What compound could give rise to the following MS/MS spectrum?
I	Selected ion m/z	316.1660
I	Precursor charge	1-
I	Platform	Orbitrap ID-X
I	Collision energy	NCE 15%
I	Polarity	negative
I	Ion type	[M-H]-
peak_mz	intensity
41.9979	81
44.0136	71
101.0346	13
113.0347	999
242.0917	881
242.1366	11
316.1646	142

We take [M-H]-, so the intact neutral weighs 316.1660 + 1.0073 = 317.1733 Da.
The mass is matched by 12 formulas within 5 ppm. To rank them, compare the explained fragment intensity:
C11H24N7O2P +1.2 ppm, 99%
C17H23N3O3 -2.1 ppm, 99%
C10H20FN9O2 +2.8 ppm, 99%
C13H27F3NO2P +0.4 ppm, 51%
C12H23F4N3O2 +2.0 ppm, 51%
Equal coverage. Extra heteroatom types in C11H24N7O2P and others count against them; C17H23N3O3 stands (-2.1 ppm, RDBE 8).
Fragments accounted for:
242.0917 C13H12N3O2-, loss of C4H10O
113.0347 C4H5N2O2-, loss of C13H17NO
44.0136 CH2NO-, loss of C16H20N2O2
41.9979 CNO-, loss of C16H22N2O2; cyanate
Annotation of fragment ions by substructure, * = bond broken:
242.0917 *C(=O)NC(Cc1c[nH]c2ccccc12)C(=O)NC
113.0347 *C(=O)NC(*)C(=O)NC
Taken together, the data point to Tert-butyl N-[2-(1H-indol-3-yl)-1-(methylcarbamoyl)ethyl]carbamate (C17H23N3O3; CNC(=O)C(Cc1c[nH]c2ccccc12)NC(=O)OC(C)(C)C).
Stereochemistry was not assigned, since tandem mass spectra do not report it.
